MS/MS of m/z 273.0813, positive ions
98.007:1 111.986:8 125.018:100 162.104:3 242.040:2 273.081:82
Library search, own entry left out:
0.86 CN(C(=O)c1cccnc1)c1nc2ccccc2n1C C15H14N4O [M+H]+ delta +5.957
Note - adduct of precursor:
[M+H]+
What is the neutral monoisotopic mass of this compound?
272.0732
Which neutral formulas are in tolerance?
C13H12N4OS (+3.1 ppm), C9H17FO6S (+3.8 ppm), C9H20O5S2 (-4.4 ppm), C10H10F2N4O3 (+7.1 ppm), C10H22ClO2PS (-9.7 ppm); 34 CHNOPSFCl formulas within 10 ppm
Which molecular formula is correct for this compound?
C13H12N4OS
Formula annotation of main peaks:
125.018 C5H5N2S+; 111.986 C4H2NOS+
Rings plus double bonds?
10
Give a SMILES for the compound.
n1c(N(C)C(=O)c2cscn2)n(C)c2ccccc12
Molecule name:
N-methyl-N-(1-methyl-1H-1,3-benzodiazol-2-yl)-1,3-thiazole-4-carboxamide
Instrument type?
Bruker timsTOF Pro 2
Energy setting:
20 eV
Collision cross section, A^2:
155.8
